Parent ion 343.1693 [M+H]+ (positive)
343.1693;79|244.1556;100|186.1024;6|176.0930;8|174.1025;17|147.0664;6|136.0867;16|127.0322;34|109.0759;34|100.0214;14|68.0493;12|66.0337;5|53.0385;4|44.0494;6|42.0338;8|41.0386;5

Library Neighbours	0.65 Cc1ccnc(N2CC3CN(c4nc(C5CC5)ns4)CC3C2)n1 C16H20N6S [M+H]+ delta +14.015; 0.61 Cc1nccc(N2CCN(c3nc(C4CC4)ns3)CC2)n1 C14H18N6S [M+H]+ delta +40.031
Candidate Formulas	C13H27FN2O5S (-1.3 ppm), C17H22N6S (-1.9 ppm), C18H28Cl2N2 (-2.7 ppm); 26 CHNOPSFCl formulas within 5 ppm
Formula	C17H22N6S
Fragments	186.1024 C11H12N3+, 174.1025 C10H12N3+, 136.0867 C7H10N3+, 127.0322 C5H7N2S+, 109.0759 C6H9N2+, 68.0493 C4H6N+, 44.0494 C2H6N+, 42.0338 C2H4N+
Rdbe	10
Smiles	Cc1ncnc(N2CC3CN(c4nc(C5CC5)ns4)CC3C2)c1C
Instrument	Orbitrap ID-X, MSn scans merged into one pseudo-MS2
Collision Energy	merged NCE 20/40/60
